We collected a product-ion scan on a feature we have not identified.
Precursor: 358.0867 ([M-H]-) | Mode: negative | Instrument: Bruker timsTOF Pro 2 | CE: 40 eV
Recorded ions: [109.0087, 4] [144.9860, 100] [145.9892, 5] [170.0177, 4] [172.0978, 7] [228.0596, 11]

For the [M-H]- case the neutral comes to 358.0867 + 1.0073 = 359.0940 Da.
Searched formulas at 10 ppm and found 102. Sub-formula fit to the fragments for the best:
C15H19F2N3OS2 +0.6 ppm, 100%
C16H19ClFNO5 +1.1 ppm, 97%
C15H19FNO6P +1.6 ppm, 100%
C10H17N9O2S2 -1.9 ppm, 100%
C16H15FN5O2P -2.1 ppm, 100%
Although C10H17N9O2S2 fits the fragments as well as C16H19ClFNO5 does, the formula is C16H19ClFNO5 (+1.1 ppm, RDBE 7).
Peak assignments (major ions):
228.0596 C11H12ClFNO-, loss of C5H6O4
172.0978 C8H14NO3-, loss of C8H4ClFO2
170.0177 C8H6ClFN-, loss of C8H12O5
144.9860 C6H3ClFO-, loss of C10H15NO4
Proposed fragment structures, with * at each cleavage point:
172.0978 *N(CCC(=O)O)C1CCOCC1
144.9860 *Oc1ccc(F)c(Cl)c1
Solution: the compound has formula C16H19ClFNO5 and SMILES O=C(O)CCN(C(=O)COc1ccc(F)c(Cl)c1)C1CCOCC1.
